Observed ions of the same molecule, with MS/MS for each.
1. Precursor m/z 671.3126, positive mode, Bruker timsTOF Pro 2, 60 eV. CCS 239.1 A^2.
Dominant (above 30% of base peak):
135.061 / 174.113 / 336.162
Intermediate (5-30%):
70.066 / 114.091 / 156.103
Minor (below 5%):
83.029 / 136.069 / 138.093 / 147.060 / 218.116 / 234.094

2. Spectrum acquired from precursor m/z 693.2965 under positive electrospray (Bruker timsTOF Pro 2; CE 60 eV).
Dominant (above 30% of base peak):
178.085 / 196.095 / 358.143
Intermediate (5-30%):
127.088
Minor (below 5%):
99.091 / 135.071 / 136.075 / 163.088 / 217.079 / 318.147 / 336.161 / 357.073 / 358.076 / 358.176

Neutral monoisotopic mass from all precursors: 335.1527 from 671.3126 as [2M+H]+, 335.1536 from 693.2965 as [2M+Na]+.
Question: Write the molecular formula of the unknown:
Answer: C18H22FNO4
Question: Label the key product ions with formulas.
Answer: from the [2M+Na]+ precursor, 358.143 C18H22FNNaO4+; 196.095 C8H15NNaO3+; 178.085 C8H13NNaO2+; 136.075 C8H10NO+
Question: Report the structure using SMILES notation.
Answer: O=C(O)CCN(CC1CCCO1)C(=O)C1CCc2cc(F)ccc21
Question: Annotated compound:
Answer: 3-[1-(5-fluoro-2,3-dihydro-1H-inden-1-yl)-N-[(oxolan-2-yl)methyl]formamido]propanoic acid
